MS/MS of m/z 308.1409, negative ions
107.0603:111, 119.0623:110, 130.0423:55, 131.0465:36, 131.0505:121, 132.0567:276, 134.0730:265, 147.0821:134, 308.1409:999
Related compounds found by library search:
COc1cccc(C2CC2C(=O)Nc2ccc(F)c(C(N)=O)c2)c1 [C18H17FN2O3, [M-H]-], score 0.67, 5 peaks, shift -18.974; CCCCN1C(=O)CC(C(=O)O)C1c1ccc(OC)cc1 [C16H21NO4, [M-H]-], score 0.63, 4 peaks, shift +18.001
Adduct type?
[M-H]-
Candidate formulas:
C10H21ClFN7O (+0.5 ppm), C18H19N3O2 (+1.5 ppm), C12H25Cl2N5 (-1.7 ppm), C11H24FN5S2 (+8.0 ppm); 26 CHNOPSFCl formulas within 10 ppm
What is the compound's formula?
C18H19N3O2
Annotated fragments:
147.0821 C10H11O-, 134.0730 C7H8N3-, 132.0567 C7H6N3-, 131.0505 C9H7O-, 130.0423 C7H4N3-, 119.0623 C7H7N2-, 107.0603 C6H7N2-
Can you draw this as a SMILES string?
COc1cccc(C2CC2C(=O)Nc2cnc(C3CC3)nc2)c1
Which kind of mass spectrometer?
Bruker timsTOF Pro 2
Collision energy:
20/40/60 eV combined
CCS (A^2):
202.8
